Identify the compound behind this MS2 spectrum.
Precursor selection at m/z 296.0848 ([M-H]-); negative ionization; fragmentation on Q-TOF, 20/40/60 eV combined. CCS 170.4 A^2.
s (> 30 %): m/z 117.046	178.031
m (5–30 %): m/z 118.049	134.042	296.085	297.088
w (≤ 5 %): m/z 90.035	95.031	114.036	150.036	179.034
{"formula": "C16H12FN3O2", "groups": "amide, nitrile, benzene ring, aryl fluoride", "smiles": "c1(C(=O)NCC(=O)Nc2cccc(C#N)c2)ccc(F)cc1"}
